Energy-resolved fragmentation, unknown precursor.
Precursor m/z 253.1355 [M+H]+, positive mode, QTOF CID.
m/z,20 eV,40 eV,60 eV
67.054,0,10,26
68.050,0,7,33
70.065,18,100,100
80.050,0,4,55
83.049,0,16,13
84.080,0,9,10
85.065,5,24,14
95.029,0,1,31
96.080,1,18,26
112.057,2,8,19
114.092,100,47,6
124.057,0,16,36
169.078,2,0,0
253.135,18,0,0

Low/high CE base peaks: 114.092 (C6H12NO+) / 70.065 (C4H8N+).
Formula:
C13H17FN2O2
Report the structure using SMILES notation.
O=C(CNCC1CCCO1)Nc1ccc(F)cc1
What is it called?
N-(4-fluorophenyl)-2-{[(oxolan-2-yl)methyl]amino}acetamide
